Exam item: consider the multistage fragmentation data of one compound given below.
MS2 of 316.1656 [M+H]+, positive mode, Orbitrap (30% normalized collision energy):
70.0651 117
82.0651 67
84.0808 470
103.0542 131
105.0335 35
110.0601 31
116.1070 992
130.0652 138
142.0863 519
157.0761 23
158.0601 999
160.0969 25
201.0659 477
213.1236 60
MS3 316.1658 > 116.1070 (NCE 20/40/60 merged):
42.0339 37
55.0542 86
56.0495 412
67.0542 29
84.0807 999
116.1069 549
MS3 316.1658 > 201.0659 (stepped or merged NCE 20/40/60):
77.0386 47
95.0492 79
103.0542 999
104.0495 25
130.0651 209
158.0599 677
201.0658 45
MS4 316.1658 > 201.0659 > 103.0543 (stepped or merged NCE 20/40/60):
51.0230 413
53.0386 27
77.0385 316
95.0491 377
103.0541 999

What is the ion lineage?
C17H22N3O3+ -(C11H8N2O2)-> C6H14NO+
C17H22N3O3+ -(C6H13NO)-> C11H9N2O2+
MolecularFormula: C17H21N3O3. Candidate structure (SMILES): COC1CCCN(C(=O)NCc2coc(-c3ccccc3)n2)C1.
